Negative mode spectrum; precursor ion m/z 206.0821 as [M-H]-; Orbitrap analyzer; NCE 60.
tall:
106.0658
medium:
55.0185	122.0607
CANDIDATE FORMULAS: C9H15F2NS (+0.2 ppm), C11H13NO3 (-0.8 ppm), C6H14ClN5O (+3.3 ppm), C5H14N5O2P (+4.2 ppm)
FORMULA: C11H13NO3
SMILES: CCC(=O)Nc1ccc(C)cc1C(=O)O
